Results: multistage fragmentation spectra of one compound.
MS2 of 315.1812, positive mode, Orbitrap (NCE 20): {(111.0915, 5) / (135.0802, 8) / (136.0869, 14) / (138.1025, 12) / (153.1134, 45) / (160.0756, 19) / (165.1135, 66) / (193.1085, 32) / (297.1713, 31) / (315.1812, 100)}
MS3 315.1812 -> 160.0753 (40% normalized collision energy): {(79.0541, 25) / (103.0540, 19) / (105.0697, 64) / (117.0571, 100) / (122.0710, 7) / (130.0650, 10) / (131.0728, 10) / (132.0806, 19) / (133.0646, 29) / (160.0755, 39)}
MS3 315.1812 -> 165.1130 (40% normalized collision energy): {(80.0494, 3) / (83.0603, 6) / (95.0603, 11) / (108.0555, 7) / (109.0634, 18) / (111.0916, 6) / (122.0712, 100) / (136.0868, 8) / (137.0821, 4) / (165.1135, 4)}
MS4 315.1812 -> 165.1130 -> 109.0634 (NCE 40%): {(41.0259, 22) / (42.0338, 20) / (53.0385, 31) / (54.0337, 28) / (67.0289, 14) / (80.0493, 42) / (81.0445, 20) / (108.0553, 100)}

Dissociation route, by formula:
C17H23N4O2+ -(C7H13N3O)-> C10H10NO+
C17H23N4O2+ -(C9H10O2)-> C8H13N4+ -(C3H6N)-> C5H7N3+
What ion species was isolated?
[M+H]+
What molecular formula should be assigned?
C17H22N4O2
Give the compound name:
2-(3,5-dimethylphenoxy)-N'-[(E)-(1-ethyl-5-methyl-1H-pyrazol-4-yl)methylidene]acetohydrazide
Proposed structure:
n1cc(C=NNC(=O)COc2cc(C)cc(C)c2)c(C)n1CC
